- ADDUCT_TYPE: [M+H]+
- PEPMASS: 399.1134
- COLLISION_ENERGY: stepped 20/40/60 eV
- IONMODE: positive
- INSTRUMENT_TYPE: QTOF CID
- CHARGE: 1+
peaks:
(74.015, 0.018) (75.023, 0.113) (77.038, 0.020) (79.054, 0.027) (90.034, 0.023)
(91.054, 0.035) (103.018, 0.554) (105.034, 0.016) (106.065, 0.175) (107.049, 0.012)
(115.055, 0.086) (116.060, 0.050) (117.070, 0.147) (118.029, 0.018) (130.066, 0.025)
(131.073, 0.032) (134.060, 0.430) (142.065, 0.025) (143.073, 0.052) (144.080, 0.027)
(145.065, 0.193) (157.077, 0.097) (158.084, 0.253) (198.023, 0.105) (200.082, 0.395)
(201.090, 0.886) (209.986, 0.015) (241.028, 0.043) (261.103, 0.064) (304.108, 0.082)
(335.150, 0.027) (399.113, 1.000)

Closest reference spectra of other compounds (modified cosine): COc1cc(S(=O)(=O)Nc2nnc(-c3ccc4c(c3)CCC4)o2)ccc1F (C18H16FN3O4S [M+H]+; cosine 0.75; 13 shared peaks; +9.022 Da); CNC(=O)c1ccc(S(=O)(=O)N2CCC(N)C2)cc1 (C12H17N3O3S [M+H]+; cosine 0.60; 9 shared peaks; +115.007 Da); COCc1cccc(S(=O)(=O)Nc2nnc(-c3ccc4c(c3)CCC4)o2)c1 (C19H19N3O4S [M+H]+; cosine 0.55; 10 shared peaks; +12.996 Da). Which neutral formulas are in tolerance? C15H17F2N6O3P (-1.7 ppm), C19H18N4O4S (+3.1 ppm), C12H26F3N2O3PS2 (-3.3 ppm), C10H24ClFN4O7S (+5.8 ppm); 198 CHNOPSFCl formulas within 10 ppm. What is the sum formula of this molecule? C19H18N4O4S. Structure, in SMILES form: CNC(=O)c1ccc(S(=O)(=O)Nc2nnc(-c3ccc4c(c3)CCC4)o2)cc1. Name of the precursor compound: 4-{[5-(2,3-dihydro-1H-inden-5-yl)-1,3,4-oxadiazol-2-yl]sulfamoyl}-N-methylbenzamide.
